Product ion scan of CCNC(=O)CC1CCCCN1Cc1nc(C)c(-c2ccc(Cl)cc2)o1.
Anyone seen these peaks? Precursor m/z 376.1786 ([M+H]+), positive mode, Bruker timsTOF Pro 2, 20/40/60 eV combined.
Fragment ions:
M, 5-30%: m/z 376.1798 [C20H27ClN3O2+], 183.1496 [C10H19N2O+], 102.0465
S, >30%: m/z 289.1115 [C16H18ClN2O+], 206.0374 [C11H9ClNO+], 137.0159
